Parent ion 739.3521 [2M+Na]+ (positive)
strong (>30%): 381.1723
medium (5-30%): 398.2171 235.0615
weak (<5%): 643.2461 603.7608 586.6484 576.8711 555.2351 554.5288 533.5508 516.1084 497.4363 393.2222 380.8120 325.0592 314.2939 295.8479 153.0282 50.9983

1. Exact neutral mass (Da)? 358.1805
2. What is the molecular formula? C19H23FN4O2
3. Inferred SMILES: CCCC(NC(=O)NCc1ccc(F)cc1)C(=O)NCc1cccnc1
4. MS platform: Bruker timsTOF Pro 2
5. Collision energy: 60 eV
6. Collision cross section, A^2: 262.0
